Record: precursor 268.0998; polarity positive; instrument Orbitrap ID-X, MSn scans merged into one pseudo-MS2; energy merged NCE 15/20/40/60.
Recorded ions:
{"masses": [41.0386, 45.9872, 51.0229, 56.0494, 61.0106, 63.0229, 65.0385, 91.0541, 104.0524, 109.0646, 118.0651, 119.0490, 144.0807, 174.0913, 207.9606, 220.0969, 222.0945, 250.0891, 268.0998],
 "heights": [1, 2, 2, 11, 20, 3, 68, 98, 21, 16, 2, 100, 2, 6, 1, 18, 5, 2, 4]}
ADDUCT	[M+H]+
FORMULA	C13H17NO3S
SMILES	CSCCC(NC(=O)c1ccc(C)cc1)C(=O)O
